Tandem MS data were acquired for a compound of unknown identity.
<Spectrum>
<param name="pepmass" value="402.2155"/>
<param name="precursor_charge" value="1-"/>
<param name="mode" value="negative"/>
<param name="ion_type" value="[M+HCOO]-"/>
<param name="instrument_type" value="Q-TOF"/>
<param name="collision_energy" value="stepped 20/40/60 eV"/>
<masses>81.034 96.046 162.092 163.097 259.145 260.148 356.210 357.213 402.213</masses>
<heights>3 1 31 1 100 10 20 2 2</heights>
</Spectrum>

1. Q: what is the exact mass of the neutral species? 357.2165
2. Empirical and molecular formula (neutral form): C19H27N5O2
3. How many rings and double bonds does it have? 9
4. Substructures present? amide; alcohol; tertiary amine; benzene ring; piperidine
5. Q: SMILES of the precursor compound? Cc1ccccc1CNC(=O)CN1CCCC(O)(Cc2nncn2C)C1
6. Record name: 2-{3-hydroxy-3-[(4-methyl-4H-1,2,4-triazol-3-yl)methyl]piperidin-1-yl}-N-[(2-methylphenyl)methyl]acetamide
